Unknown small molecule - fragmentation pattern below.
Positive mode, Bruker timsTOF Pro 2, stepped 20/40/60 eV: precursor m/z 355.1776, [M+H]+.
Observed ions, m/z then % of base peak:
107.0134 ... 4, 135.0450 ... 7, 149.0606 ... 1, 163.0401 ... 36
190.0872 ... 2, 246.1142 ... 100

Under [M+H]+, neutral M equals 355.1776 - 1.0073 = 354.1703 Da.
Candidates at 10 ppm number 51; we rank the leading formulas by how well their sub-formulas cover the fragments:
C16H23FN4O4 0.0 ppm, 100%
C12H22N10OS +1.3 ppm, 100%
C17H27N2O4P -1.5 ppm, 100%
C19H22N4O3 +3.2 ppm, 100%
Tied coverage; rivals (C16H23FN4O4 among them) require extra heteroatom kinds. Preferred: C19H22N4O3, +3.2 ppm, RDBE 11.
MS2 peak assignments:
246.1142 C14H16NO3+, loss of C5H7N3
163.0401 C9H7O3+, loss of C10H16N4
135.0450 C8H7O2+, loss of C11H16N4O
107.0134 C6H3O2+, loss of C13H20N4O
For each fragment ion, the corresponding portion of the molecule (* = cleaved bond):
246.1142 *CC1CCCN1C(=O)c1ccc2c(c1)OCCO2
163.0401 *C(=O)c1ccc2c(c1)OCCO2
135.0450 *c1ccc2c(c1)OCCO2
Everything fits c1(C2CC2)cn(CC2CCCN2C(=O)c2ccc3c(c2)OCCO3)nn1, a C19H22N4O3 molecule.
